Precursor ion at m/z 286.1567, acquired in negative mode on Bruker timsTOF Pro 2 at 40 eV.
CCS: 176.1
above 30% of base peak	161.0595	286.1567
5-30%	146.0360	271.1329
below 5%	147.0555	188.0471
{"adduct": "[M-H]-", "formula": "C16H21N3O2", "smiles": "Cn1c(=O)[nH]c2ccc(NC(=O)CCC3CCCC3)cc21"}
